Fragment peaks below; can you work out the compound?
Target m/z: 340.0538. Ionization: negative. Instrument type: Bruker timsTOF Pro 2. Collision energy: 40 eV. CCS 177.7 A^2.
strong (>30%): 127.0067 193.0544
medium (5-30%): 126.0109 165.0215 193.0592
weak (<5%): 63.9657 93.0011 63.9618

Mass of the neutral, [M-H]- basis: 340.0538 + 1.0073 = 341.0611 Da
Taking C14H16ClN3O3S from the 105 candidates at 10 ppm (+2.9 ppm error, RDBE 8).
Fragment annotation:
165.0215 C8H6ClN2-, loss of C6H9NO3S
93.0011 C2H5O2S-, loss of C12H10ClN3O
Q: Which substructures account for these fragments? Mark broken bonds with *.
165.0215 *Cc1cn2cc(Cl)ccc2n1
93.0011 *C(C)S(*)(=O)=O
Conclusion: 2-({6-chloroimidazo[1,2-a]pyridin-2-yl}methanesulfonyl)-N-cyclopropylpropanamide, C14H16ClN3O3S, CC(C(=O)NC1CC1)S(=O)(=O)Cc1cn2cc(Cl)ccc2n1.
